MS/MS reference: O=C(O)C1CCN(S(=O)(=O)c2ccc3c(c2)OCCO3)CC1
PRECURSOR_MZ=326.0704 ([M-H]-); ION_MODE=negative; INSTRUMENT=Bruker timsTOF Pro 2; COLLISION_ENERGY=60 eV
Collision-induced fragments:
• m/z 135.0448 | abundance 100 | label C8H7O2-
• m/z 122.0247 | abundance 92
• m/z 124.0172 | abundance 54
• m/z 135.0324 | abundance 47
• m/z 199.0074 | abundance 37 | label C8H7O4S-
• m/z 123.0081 | abundance 25
• m/z 63.9629 | abundance 17 | label O2S-
• m/z 107.0142 | abundance 15 | label C6H3O2-
Collision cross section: 172.4
